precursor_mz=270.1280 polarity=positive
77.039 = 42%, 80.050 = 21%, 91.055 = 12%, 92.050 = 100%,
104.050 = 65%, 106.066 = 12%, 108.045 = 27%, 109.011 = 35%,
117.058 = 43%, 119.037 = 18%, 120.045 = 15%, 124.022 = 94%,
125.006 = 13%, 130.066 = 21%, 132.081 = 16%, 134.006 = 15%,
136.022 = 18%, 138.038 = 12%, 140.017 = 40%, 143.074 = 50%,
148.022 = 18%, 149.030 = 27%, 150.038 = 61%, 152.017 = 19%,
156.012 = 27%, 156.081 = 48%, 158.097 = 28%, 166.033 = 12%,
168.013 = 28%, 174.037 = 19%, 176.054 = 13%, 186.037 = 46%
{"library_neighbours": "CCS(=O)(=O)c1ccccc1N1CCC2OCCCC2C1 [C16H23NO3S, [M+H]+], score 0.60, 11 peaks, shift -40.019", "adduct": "[M+H]+", "formula": "C12H19N3O2S", "precursor_ion": "C12H20N3O2S+", "smiles": "CNS(=O)(=O)c1ccccc1N1CCC(N)CC1", "instrument": "Bruker timsTOF Pro 2", "collision_energy": "40 eV"}
